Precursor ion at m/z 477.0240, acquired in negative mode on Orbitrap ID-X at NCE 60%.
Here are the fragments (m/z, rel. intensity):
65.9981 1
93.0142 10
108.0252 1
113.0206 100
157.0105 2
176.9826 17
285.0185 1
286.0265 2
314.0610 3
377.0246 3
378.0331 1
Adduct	[M-H]-
Candidate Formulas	C18H21Cl2F4O2PS (-0.1 ppm), C20H13ClF2N4O4S (-0.3 ppm), C19H2F4N10O2 (+3.0 ppm), C19H10F3N4O6P (+4.8 ppm); 266 CHNOPSFCl formulas within 5 ppm
Formula	C20H13ClF2N4O4S
Fragments	176.9826 C6H3F2O2S-; 113.0206 C6H3F2-; 93.0142 C6H2F-
Smiles	COc1ncc(-c2ccc3ncc(Cl)c(=O)n3c2)cc1NS(=O)(=O)c1ccc(F)cc1F
Name	PI3K/mTOR Inhibitor-2
